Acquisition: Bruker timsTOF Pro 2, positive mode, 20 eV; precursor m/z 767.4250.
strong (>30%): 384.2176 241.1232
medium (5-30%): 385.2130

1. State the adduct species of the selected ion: [2M+H]+
2. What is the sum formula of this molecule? C23H29NO4
3. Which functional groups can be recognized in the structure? amide; methoxy; benzene ring
4. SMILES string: COc1cc(C(C)NC(=O)CC2CCCCO2)ccc1OCc1ccccc1
5. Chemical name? N-{1-[4-(benzyloxy)-3-methoxyphenyl]ethyl}-2-(oxan-2-yl)acetamide
